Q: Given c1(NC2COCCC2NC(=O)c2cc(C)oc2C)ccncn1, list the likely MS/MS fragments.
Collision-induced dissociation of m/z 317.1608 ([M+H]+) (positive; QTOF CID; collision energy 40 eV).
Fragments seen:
81.0335=4
83.0494=5
96.0560=15
108.0562=12
122.0716=4
123.0447=100
148.0875=5
150.0667=9
160.0874=3
178.0982=24
CCS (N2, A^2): 181.8
